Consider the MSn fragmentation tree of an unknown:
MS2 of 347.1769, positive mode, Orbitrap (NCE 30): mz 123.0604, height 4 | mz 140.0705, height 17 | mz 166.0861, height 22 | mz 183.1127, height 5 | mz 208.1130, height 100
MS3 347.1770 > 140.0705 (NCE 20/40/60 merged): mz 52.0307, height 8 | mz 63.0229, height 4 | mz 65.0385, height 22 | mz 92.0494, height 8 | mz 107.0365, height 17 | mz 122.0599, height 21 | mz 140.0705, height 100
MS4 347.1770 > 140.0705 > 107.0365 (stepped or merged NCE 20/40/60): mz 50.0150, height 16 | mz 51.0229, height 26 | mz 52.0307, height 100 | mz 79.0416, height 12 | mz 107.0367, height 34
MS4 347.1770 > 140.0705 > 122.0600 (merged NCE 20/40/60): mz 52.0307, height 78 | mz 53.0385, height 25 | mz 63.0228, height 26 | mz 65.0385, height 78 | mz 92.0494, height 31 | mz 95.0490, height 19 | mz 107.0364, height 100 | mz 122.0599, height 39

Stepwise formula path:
C19H24FN2O3+ -(C12H14FNO)-> C7H10NO2+ -(CH5O)-> C6H5NO+
C19H24FN2O3+ -(C12H14FNO)-> C7H10NO2+ -(H2O)-> C7H8NO+
{"adduct": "[M+H]+", "formula": "C19H23FN2O3", "smiles": "COc1cc(C)n(CCNC(=O)CCc2ccc(F)c(C)c2)c(=O)c1"}
